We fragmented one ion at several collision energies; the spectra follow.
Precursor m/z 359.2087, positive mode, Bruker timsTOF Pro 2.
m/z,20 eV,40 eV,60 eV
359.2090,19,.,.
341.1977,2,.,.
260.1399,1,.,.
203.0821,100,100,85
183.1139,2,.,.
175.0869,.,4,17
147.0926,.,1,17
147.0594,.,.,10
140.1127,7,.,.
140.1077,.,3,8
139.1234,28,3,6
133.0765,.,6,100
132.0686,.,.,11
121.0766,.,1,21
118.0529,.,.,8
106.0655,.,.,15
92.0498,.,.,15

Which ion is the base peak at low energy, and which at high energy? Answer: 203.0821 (C11H11N2O2+) and 133.0765 (C8H9N2+), respectively.
{"adduct": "[M+H]+", "formula": "C19H26N4O3", "smiles": "CC(CNC(=O)c1ccc2c(c1)NC(=O)CCN2C)N1CCCCC1=O"}
